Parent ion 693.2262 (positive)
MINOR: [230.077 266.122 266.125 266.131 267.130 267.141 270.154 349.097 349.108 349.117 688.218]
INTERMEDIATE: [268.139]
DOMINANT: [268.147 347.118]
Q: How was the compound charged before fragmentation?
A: [2M+H]+
Q: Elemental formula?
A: C16H18N4O3S
Q: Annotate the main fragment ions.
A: 347.118 C16H19N4O3S+
Q: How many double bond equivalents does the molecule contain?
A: 10
Q: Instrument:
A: Bruker timsTOF Pro 2
Q: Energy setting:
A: stepped 20/40/60 eV
Q: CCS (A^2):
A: 236.1
